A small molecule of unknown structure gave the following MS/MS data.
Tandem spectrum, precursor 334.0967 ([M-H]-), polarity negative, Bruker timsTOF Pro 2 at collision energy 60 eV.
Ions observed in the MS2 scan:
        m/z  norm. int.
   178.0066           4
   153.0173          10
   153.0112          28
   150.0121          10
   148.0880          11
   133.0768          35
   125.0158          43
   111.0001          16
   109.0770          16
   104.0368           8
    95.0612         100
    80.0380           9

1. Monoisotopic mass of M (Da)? 335.1037
2. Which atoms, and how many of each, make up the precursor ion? C16H17ClN3O3-
3. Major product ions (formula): 153.0112 C8H6ClO-, 125.0158 C7H6Cl-, 111.0001 C6H4Cl-, 109.0770 C6H9N2-, 95.0612 C5H7N2-
4. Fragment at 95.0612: C5H7N2-
5. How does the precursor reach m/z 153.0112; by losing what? C8H11N3O2
6. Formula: C16H18ClN3O3
7. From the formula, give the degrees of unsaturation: 9
8. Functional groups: carboxylic acid; amide; benzene ring; pyrazole; aryl chloride
9. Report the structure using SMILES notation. CCc1cc(C(=O)N(CC(=O)O)Cc2ccc(Cl)cc2)n(C)n1
